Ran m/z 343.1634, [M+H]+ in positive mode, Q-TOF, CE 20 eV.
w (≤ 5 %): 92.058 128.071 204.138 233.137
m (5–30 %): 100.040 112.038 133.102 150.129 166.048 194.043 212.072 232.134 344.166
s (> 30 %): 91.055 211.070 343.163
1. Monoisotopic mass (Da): 342.1555
2. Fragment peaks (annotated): 232.134 C14H18NO2+, 211.070 C7H10F3N2O2+, 194.043 C7H7F3NO2+
3. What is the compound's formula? C17H21F3N2O2
4. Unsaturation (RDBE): 7
5. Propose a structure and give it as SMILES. CC(CCc1ccccc1)NC(=O)C1CC(=O)N(CC(F)(F)F)C1
